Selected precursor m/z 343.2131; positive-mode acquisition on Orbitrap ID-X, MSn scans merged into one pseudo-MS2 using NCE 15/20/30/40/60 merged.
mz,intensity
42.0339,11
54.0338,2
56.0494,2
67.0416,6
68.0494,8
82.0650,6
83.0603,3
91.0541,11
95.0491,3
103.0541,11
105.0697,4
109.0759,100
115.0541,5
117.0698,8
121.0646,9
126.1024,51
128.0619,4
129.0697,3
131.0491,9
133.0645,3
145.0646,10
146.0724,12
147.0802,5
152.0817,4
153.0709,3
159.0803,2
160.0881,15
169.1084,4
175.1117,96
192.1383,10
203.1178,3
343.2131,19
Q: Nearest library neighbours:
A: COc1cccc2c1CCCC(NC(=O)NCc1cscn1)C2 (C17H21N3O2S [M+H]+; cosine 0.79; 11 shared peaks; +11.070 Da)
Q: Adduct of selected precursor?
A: [M+H]+
Q: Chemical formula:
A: C19H26N4O2
Q: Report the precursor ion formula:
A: C19H27N4O2+
Q: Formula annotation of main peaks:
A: 175.1117 C12H15O+, 126.1024 C6H12N3+, 109.0759 C6H9N2+
Q: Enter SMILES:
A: c12c(cccc1OC)CC(NC(=O)NCCc1cnn(C)c1)CCC2
